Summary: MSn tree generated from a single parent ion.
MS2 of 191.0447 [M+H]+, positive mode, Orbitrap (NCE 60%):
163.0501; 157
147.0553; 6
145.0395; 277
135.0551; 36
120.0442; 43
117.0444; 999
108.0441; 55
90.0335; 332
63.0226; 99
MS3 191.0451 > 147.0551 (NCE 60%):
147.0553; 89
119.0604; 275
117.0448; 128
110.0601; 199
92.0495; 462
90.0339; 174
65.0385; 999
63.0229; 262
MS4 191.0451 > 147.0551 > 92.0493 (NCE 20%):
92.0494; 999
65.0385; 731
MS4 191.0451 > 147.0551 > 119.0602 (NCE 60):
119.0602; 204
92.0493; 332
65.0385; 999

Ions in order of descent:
C9H7N2O3+ -(CO2)-> C8H7N2O+ -(C2HNO)-> C6H6N+
C9H7N2O3+ -(CO2)-> C8H7N2O+ -(CO)-> C7H7N2+
Elemental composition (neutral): C9H6N2O3. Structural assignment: c1cc2nc(C(=O)O)ccc2c(=O)[nH]1.
